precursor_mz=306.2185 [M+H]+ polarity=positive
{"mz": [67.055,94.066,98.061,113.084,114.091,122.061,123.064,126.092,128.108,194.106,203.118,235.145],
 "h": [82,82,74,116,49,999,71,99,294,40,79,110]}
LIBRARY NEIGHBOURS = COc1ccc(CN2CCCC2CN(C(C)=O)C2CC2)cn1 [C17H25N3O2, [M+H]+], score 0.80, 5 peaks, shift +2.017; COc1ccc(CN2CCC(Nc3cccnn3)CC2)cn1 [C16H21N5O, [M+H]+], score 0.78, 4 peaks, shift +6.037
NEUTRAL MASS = 305.2103
CANDIDATE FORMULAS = C17H27N3O2 (+2.9 ppm), C16H32ClNO2 (-3.1 ppm), C12H28ClN7 (+5.7 ppm), C12H25F2N7 (-8.9 ppm); 9 CHNOPSFCl formulas within 10 ppm
FORMULA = C17H27N3O2
FRAGMENTS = 128.108 C7H14NO+, 122.061 C7H8NO+, 113.084 C6H11NO+
SMILES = c1(CN2CC(OC)CC2CN2CCCC2)ncc(C2CC2)o1
NAME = 5-cyclopropyl-2-{[(2S,4S)-4-methoxy-2-[(pyrrolidin-1-yl)methyl]pyrrolidin-1-yl]methyl}-1,3-oxazole
INSTRUMENT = Bruker timsTOF Pro 2
COLLISION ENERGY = 40 eV
CCS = 174.7
